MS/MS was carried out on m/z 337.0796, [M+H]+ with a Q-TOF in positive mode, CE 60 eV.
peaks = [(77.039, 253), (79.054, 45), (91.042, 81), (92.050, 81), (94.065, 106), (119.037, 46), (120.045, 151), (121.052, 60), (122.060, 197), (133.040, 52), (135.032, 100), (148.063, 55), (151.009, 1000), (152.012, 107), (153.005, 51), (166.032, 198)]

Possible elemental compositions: C11H23ClFO4PS (-1.2 ppm), C12H10F2N8S (+1.8 ppm), C14H16N4O2S2 (+2.5 ppm), C9H18ClFN2O8 (-3.7 ppm), C9H17ClN8S2 (+5.1 ppm); 111 CHNOPSFCl formulas within 10 ppm. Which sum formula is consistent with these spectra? C14H16N4O2S2. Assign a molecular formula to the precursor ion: C14H17N4O2S2+. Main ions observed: 122.060 C7H8NO+; 120.045 C7H6NO+; 94.065 C6H8N+; 91.042 C6H5N+; 77.039 C6H5+. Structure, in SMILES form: COc1ccccc1Nc1nnc(SCC(=O)NC2CC2)s1. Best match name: N-cyclopropyl-2-({5-[(2-methoxyphenyl)amino]-1,3,4-thiadiazol-2-yl}sulfanyl)acetamide.
